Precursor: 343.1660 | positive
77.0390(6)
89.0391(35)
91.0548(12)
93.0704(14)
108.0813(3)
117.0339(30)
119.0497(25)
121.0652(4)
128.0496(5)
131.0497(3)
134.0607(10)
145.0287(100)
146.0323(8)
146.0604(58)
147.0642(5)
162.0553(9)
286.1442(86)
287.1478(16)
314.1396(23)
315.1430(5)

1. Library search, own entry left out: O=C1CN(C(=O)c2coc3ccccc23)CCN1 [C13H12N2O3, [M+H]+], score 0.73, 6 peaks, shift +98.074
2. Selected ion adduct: [M+H]+
3. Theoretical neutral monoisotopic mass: 342.1580
4. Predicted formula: C19H22N2O4
5. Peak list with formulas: 286.1442 C17H20NO3+, 146.0604 C9H8NO+, 145.0287 C9H5O2+
6. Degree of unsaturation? 10
7. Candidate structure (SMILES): COC(=O)C1CN(C(=O)C2CNC(=O)c3ccccc32)CC1C1CC1
8. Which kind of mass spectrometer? Bruker timsTOF Pro 2
9. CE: 40 eV
10. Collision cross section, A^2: 181.5
